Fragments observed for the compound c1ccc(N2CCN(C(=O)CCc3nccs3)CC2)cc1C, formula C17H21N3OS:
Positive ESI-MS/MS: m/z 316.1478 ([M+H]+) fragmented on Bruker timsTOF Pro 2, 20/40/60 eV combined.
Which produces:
98.006 16 C4H4NS+
112.022 35 C5H6NS+
140.017 100 C6H6NOS+
142.013 5
162.092 5
177.139 3 C11H17N2+
316.148 10 C17H22N3OS+
